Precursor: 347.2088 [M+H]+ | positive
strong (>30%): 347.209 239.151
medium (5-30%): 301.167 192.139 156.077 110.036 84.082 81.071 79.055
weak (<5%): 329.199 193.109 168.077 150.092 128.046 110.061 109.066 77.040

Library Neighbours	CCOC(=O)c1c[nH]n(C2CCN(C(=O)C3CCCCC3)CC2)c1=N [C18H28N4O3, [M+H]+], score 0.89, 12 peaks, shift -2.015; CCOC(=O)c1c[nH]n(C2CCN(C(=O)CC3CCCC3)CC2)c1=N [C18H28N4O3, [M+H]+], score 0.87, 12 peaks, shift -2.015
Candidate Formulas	C18H26N4O3 (+3.0 ppm), C16H23FN8 (-4.2 ppm), C13H24F2N8O (-7.5 ppm); 26 CHNOPSFCl formulas within 10 ppm
Formula	C18H26N4O3
Smiles	CCOC(=O)c1c[nH]n(C2CCN(C(=O)C3CC=CCC3)CC2)c1=N
Name	ethyl 2-[1-(cyclohex-3-ene-1-carbonyl)piperidin-4-yl]-3-imino-2,3-dihydro-1H-pyrazole-4-carboxylate
Instrument	Bruker timsTOF Pro 2
Collision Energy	stepped 20/40/60 eV
Ccs	184.8
